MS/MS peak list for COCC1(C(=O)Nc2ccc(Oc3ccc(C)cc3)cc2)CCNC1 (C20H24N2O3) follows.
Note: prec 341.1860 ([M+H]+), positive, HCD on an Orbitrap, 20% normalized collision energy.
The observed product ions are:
{"data": [[110.060, 1000], [112.076, 45], [113.060, 204], [130.086, 39], [142.086, 426], [183.092, 43], [184.099, 58], [212.107, 476], [280.134, 74], [309.161, 81], [341.186, 507]]}
